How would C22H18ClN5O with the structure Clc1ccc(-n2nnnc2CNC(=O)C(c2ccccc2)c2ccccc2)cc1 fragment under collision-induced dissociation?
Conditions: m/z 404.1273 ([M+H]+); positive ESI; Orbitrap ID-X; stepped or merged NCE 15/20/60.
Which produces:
167.085 100 C13H11+
210.054 66 C8H9ClN5+
196.112 15 C14H14N+
165.070 14 C13H9+
181.027 12 C7H6ClN4+
152.062 12
166.078 5 C13H10+
404.125 5 C22H19ClN5O+
224.107 2 C15H14NO+
153.021 2
